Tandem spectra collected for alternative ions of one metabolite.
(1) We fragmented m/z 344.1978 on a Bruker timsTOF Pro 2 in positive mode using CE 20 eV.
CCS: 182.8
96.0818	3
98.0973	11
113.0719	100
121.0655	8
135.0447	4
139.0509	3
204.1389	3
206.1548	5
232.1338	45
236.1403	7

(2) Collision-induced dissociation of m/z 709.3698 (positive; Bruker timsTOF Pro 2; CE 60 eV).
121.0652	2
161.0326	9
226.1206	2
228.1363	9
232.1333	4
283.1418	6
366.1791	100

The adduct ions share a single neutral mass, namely 343.1905 from 344.1978 as [M+H]+; 343.1903 from 709.3698 as [2M+Na]+.
Q: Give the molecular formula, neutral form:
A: C19H25N3O3
Q: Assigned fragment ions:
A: from the [2M+Na]+ precursor, 366.1791 C19H25N3NaO3+; 283.1418 C15H20N2NaO2+; 232.1333 C14H18NO2+; 228.1363 C13H19NNaO+; 161.0326 C6H6N2NaO2+
Q: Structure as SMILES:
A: o1nc(CNC(=O)N2CCCCCC2c2ccc(OC)cc2)cc1C
